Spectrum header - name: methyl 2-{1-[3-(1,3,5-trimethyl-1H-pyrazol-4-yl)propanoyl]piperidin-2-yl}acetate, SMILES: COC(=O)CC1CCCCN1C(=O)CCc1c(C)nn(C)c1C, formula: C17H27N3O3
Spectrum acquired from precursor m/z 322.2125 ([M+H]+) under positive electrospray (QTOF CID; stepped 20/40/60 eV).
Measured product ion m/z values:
{"mz_array": [84.081, 123.093, 158.118, 165.103, 248.176, 290.187, 322.213],
 "intensity_array": [23, 100, 24, 6, 3, 3, 52]}
CCS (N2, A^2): 173.5
